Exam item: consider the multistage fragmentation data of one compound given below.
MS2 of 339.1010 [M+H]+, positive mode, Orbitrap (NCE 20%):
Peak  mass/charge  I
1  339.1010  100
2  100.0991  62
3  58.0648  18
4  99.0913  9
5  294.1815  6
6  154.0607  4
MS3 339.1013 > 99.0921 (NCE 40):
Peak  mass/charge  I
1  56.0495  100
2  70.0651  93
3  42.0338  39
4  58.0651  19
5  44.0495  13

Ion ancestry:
C15H19N2O5S+ -(C10H8O5S)-> C5H11N2+
Formula: C15H18N2O5S
Smiles: C1CN(C)CCN1S(=O)(=O)c1ccc2oc(C(=O)O)c(C)c2c1
